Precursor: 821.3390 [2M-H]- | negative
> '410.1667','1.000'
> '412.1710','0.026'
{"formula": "C21H25N5O2S", "instrument": "Bruker timsTOF Pro 2", "collision_energy": "stepped 20/40/60 eV", "ccs": "283.5"}
